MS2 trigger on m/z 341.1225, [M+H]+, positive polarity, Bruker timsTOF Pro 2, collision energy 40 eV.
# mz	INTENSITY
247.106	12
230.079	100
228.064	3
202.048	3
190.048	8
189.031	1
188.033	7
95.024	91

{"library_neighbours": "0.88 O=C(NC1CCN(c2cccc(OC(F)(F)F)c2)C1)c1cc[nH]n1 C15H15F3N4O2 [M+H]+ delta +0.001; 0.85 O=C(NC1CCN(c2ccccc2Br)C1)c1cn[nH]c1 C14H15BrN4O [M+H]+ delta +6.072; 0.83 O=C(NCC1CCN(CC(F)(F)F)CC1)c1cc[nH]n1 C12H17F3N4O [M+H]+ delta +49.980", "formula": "C15H15F3N4O2", "precursor_ion": "C15H16F3N4O2+", "fragments": "247.106 C11H14F3N2O+; 230.079 C11H11F3NO+; 190.048 C8H7F3NO+; 188.033 C8H5F3NO+; 95.024 C4H3N2O+", "smiles": "N1(c2cccc(OC(F)(F)F)c2)CCC(NC(=O)c2cn[nH]c2)C1"}
